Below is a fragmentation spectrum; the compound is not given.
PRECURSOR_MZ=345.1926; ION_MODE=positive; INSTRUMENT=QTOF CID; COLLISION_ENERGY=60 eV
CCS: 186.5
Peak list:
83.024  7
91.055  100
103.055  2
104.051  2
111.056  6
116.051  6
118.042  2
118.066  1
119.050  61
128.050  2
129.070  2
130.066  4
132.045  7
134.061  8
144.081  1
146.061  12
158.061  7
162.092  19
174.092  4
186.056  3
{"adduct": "[M+H]+", "formula": "C18H24N4O3", "smiles": "CN(C)C(=O)c1ccccc1CN1CC(C)OC(c2nc(C)no2)C1"}
